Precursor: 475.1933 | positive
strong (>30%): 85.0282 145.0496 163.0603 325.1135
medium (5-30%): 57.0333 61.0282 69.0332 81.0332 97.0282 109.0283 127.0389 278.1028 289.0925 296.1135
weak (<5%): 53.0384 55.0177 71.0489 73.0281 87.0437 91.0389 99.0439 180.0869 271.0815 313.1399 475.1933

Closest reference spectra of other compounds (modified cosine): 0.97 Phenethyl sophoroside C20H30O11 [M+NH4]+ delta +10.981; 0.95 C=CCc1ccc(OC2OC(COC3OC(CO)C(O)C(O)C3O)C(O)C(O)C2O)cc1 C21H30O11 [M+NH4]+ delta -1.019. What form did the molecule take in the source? [M+NH4]+. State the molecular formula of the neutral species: C20H27NO11. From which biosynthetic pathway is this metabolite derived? Amino acids and Peptides; Amino acid glycosides; Cyanogenic glycosides. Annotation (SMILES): N#CC(OC1OC(COC2OC(CO)C(O)C(O)C2O)C(O)C(O)C1O)c1ccccc1. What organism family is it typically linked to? Rosaceae. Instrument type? Orbitrap ID-X. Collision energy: stepped or merged NCE 15/20/60.
